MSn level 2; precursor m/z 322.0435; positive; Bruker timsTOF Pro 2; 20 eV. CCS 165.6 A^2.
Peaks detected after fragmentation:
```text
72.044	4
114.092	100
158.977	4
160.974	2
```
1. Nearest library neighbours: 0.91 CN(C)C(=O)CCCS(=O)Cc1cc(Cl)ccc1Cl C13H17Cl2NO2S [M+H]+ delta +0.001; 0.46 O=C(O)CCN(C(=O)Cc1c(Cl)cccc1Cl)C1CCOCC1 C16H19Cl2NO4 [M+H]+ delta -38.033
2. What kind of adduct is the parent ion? [M+H]+
3. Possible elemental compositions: C13H17Cl2NO2S (+1.6 ppm), C19H9ClFNO (+1.7 ppm), C13H12N3O3PS (+7.9 ppm); 85 CHNOPSFCl formulas within 10 ppm
4. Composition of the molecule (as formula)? C13H17Cl2NO2S
5. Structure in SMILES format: CN(C)C(=O)CCCS(=O)Cc1ccc(Cl)c(Cl)c1
